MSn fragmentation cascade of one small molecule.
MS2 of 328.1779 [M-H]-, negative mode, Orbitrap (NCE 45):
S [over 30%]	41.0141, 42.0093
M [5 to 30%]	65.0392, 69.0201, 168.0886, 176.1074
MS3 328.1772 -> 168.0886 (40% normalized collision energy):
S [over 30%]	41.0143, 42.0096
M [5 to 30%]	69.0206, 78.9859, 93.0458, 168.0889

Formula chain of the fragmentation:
C17H22N5O2- -(C11H12O)-> C6H10N5O-
1. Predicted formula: C17H23N5O2
2. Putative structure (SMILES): CCC(CC(=O)N1CCC(O)(c2nn[nH]n2)CC1)c1ccccc1
